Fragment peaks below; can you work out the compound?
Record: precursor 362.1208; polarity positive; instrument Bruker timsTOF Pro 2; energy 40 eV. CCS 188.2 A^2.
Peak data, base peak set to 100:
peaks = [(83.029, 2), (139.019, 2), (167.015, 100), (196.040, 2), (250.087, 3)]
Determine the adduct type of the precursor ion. [M+H]+. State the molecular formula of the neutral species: C19H17F2NO4. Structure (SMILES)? O=C(O)c1ccc(C(=O)N2CCC(Oc3ccc(F)cc3)CC2)c(F)c1.
